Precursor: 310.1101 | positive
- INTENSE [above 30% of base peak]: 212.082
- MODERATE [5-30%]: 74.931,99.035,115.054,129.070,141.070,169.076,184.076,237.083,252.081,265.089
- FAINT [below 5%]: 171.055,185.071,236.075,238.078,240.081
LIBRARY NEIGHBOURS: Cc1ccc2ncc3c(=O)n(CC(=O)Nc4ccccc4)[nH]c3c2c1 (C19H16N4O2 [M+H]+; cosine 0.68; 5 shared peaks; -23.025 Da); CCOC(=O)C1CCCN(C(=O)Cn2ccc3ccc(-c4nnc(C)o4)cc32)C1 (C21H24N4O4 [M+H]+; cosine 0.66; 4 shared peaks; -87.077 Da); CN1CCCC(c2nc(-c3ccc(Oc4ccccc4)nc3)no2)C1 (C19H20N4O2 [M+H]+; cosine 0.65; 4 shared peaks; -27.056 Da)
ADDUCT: [M+H]+
FORMULA: C16H12FN5O
FRAGMENTS: 265.089 C15H10FN4+, 212.082 C12H10N3O+, 171.055 C10H7N2O+, 169.076 C11H9N2+, 99.035 C4H4FN2+
RDBE: 13
GROUPS: lactam; benzene ring; pyrazole; pyrimidine; aryl fluoride
SMILES: c1(-c2ccc3c(c2)C(=O)NC3(C)c2ncncc2F)cn[nH]c1
INSTRUMENT: Orbitrap ID-X
COLLISION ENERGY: 60% (normalized)
